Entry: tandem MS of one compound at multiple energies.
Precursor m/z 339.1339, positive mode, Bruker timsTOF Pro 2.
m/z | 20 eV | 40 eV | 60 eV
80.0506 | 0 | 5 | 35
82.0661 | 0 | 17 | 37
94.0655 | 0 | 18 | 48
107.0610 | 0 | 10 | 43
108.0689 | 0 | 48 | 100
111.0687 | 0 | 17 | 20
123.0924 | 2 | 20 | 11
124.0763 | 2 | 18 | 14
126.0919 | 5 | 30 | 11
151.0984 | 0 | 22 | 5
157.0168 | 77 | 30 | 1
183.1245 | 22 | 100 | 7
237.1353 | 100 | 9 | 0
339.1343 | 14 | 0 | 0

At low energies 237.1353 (C11H17N4O2+) dominates the spectrum; 108.0689 (C6H8N2+) does so at high energies.
Precursor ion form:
[M+H]+
Propose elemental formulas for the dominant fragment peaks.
237.1353 C11H17N4O2+; 183.1245 C8H15N4O+; 157.0168 C6H6ClN2O+; 151.0984 C7H11N4+; 126.0919 C7H12NO+; 124.0763 C7H10NO+; 108.0689 C6H8N2+; 107.0610 C6H7N2+
So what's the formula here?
C14H19ClN6O2
Please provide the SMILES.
COC1CN(C(=O)CCn2cc(Cl)cn2)CC1c1cn(C)nn1
